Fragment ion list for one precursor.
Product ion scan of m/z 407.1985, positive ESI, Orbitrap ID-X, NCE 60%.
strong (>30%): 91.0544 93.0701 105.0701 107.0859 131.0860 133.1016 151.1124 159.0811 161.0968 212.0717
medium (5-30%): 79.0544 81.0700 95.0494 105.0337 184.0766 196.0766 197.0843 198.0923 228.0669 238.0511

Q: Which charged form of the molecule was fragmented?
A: [M+H]+
Q: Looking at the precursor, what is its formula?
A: C24H27N2O4+
Q: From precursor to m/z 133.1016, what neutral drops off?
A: C14H14N2O4
Q: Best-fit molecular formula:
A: C24H26N2O4
Q: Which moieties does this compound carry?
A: amide, alcohol, benzene ring
Q: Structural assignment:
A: NC(=O)c1cccc(Oc2ccc(NC(=O)C34CC5CC(CC(O)(C5)C3)C4)cc2)c1
